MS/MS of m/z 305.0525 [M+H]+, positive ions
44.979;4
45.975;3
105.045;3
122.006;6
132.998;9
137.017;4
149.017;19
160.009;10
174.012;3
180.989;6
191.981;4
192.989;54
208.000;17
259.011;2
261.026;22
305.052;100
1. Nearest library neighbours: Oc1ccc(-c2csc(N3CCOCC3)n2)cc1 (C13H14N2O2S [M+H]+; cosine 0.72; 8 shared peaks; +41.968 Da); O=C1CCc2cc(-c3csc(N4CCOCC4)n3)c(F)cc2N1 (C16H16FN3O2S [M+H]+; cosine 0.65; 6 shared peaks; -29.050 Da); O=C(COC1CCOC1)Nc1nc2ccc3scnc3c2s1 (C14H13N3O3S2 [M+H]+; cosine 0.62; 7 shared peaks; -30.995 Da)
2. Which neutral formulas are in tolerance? C13H12N4OS2 (-0.1 ppm), C13H18ClO2PS (-0.5 ppm), C9H17FO6S2 (+0.5 ppm), C8H16O10S (-3.9 ppm), C7H10Cl2N10 (-4.8 ppm); 39 CHNOPSFCl formulas within 5 ppm
3. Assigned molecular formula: C13H12N4OS2
4. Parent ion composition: C13H13N4OS2+
5. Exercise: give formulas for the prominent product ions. 261.026 C11H9N4S2+, 149.017 C7H5N2S+, 137.017 C6H5N2S+, 132.998 C7H3NS+, 122.006 C6H4NS+
6. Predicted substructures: benzene ring; morpholine; thiazole
7. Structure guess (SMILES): c1cc2nsnc2cc1-c1csc(N2CCOCC2)n1
8. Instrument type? Orbitrap ID-X, MSn scans merged into one pseudo-MS2
9. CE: merged NCE 20/40/60
